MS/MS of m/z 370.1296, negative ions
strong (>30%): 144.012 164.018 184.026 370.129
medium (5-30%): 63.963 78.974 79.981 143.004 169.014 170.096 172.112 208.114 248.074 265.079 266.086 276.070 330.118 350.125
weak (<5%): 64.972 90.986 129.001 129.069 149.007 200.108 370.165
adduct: [M-H]-
neutral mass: 371.1367
formula: C18H23F2NO3S
fragments: 330.118 C18H20NO3S-; 266.086 C13H16NO3S-; 184.026 C5H8F2NO2S-; 172.112 C12H14N-; 169.014 C5H7F2O2S-; 164.018 C5H7FNO2S-; 144.012 C5H6NO2S-; 78.974 HNO2S-
rdbe: 7
smiles: O=S(=O)(CC1CC(F)(F)C1)NC1c2ccccc2CC12CCOCC2
instrument: Bruker timsTOF Pro 2
collision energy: 40 eV
ccs: 183.5
